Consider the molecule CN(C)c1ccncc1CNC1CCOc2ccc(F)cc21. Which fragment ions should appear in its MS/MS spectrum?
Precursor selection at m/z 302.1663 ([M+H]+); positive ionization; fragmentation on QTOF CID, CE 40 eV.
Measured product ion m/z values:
- MAJOR (30-100%): 123.0921 [C7H11N2+] 137.1077 [C8H13N2+]
- MODERATE (5-30%): 94.0657 [C6H8N+] 107.0608 [C6H7N2+] 135.0922 [C8H11N2+] 136.0880 151.0558 [C9H8FO+]
- MINOR (0-5%): 80.0500 [C5H6N+] 93.0580 107.0736 108.0684 [C6H8N2+] 108.0812 121.0766 [C7H9N2+] 122.0841 [C7H10N2+] 123.0609 [C8H8F+] 229.0775 [C13H10FN2O+]
CCS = 162.7
